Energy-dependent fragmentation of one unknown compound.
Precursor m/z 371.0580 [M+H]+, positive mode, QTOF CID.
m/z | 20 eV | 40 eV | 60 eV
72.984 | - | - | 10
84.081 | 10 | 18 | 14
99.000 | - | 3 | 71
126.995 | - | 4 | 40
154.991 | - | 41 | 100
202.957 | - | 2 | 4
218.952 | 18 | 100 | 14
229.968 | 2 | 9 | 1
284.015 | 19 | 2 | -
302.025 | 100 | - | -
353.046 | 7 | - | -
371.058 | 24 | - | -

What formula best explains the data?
C14H15ClN4O4S
Report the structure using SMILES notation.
O=C(O)c1ccc(Cl)cc1S(=O)(=O)N1CCCC(n2ccnn2)C1
Best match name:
4-chloro-2-{[3-(1H-1,2,3-triazol-1-yl)piperidin-1-yl]sulfonyl}benzoic acid
